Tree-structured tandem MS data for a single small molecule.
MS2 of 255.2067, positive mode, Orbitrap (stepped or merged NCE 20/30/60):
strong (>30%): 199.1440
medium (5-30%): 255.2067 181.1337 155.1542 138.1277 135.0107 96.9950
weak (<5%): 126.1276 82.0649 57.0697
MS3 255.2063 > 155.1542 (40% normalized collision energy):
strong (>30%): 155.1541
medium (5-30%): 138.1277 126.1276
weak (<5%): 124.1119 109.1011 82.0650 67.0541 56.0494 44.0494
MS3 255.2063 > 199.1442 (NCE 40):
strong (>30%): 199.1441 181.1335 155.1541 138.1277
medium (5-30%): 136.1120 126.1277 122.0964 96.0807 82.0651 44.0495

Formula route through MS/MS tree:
C14H27N2O2+ -(C5H8O2)-> C9H19N2+
C14H27N2O2+ -(C4H8)-> C10H19N2O2+
adduct	[M+H]+
formula	C14H26N2O2
smiles	CC(C)(C)OC(=O)N1CC(CC2CCNCC2)C1
